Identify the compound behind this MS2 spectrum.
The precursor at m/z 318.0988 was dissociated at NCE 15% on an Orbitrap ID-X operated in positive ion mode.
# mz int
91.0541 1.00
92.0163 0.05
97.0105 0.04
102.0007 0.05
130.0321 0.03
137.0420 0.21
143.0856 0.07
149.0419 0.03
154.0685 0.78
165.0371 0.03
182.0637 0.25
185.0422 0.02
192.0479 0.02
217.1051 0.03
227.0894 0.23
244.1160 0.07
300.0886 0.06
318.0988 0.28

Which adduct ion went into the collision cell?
[M+H]+
What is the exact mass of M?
317.0908
Identify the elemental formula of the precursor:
C17H20NOS2+
Which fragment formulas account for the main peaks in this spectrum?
182.0637 C9H12NOS+, 154.0685 C8H12NS+, 91.0541 C7H7+
The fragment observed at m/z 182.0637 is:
C9H12NOS+
If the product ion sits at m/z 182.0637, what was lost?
C8H8S
Characteristic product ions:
91.0541 = benzyl/tropylium
Which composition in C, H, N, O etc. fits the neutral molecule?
C17H19NOS2
RDBE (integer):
9
Structural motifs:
amide, thioether, benzene ring, thiophene
Can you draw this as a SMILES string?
O=C(CSCc1ccccc1)NCC1(c2ccsc2)CC1
